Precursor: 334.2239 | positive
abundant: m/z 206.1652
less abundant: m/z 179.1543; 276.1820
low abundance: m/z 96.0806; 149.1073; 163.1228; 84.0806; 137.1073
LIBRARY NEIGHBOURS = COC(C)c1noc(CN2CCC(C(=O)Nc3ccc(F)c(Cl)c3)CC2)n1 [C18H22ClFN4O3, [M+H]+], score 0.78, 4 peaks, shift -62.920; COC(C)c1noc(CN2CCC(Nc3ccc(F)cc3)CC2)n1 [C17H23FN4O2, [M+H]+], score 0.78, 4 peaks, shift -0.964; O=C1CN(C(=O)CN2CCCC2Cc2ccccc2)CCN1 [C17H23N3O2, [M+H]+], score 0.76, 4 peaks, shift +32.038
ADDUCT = [M+H]+
FORMULA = C17H27N5O2
PRECURSOR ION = C17H28N5O2+
FRAGMENTS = 276.1820 C14H22N5O+, 206.1652 C12H20N3+, 179.1543 C11H19N2+, 96.0806 C6H10N+
SMILES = COC(C)c1noc(CN2CCCN(C3CCC(C#N)C3)CC2)n1
INSTRUMENT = Orbitrap ID-X
COLLISION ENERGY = 30% (normalized)
